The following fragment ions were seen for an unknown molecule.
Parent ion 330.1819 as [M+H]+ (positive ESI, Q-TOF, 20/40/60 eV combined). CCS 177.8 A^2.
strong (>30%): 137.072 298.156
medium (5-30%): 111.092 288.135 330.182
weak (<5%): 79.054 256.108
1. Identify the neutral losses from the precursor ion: CH4O (methanol) to 298.156; C3H6 (propene) to 288.135
2. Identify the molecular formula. C18H23N3O3
3. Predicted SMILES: CC(C)c1ccc(C(=O)OC)cc1NC(=O)c1c(C)nn(C)c1C
